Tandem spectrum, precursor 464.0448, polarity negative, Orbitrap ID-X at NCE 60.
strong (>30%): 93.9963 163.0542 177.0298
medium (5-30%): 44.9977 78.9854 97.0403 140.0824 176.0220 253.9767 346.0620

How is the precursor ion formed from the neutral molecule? [M+HCOO]-. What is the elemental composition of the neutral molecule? C16H19Cl2N3O4S. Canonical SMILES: CS(=O)(=O)N1CCN(C(=O)CNC(=O)C=Cc2ccc(Cl)c(Cl)c2)CC1.
